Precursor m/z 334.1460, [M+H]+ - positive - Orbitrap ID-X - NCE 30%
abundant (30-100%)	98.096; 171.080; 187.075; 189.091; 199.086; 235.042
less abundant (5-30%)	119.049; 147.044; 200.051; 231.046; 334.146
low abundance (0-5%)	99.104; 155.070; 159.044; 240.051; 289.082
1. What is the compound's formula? C18H23NO3S
2. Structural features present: sulfonamide; benzene ring
3. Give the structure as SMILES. CCOc1ccc2cc(S(=O)(=O)N3CCCCCC3)ccc2c1
